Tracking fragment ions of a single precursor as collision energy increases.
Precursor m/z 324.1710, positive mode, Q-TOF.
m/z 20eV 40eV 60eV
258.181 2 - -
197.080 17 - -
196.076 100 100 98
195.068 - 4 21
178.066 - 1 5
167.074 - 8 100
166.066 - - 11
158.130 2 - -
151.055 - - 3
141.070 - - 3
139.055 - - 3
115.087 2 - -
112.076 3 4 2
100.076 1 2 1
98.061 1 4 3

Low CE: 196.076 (C13H10NO+) most intense. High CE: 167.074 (C12H9N+) most intense.
ADDUCT	[M+H]+
FORMULA	C19H21N3O2
SMILES	O=C(NC1COC2(CNC2)C1)c1ccccc1Nc1ccccc1
